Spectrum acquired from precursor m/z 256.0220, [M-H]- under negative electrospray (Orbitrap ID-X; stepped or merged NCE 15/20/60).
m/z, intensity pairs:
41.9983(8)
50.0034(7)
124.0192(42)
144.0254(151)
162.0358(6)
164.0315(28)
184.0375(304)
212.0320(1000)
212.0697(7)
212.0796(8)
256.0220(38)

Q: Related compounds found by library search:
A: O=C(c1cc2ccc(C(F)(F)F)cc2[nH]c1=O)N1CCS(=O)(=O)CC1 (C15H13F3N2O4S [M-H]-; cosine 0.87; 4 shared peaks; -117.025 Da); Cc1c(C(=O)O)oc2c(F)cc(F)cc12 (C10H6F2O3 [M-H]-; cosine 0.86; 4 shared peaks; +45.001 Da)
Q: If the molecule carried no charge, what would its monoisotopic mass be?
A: 257.0300
Q: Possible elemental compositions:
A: C9H11N3O2S2 (0.0 ppm), C5H7F3N5O2P (+1.3 ppm), C17H7NS (-2.5 ppm), C11H6F3NO3 (-2.7 ppm), C6H9F2N3O4S (+4.3 ppm); 16 CHNOPSFCl formulas within 5 ppm
Q: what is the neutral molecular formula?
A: C11H6F3NO3
Q: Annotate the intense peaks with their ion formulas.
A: 212.0320 C10H5F3NO-, 184.0375 C9H5F3N-, 124.0192 C9H2N-
Q: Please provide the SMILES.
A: c1(-c2cccc(C(F)(F)F)c2)ocnc1C(=O)O
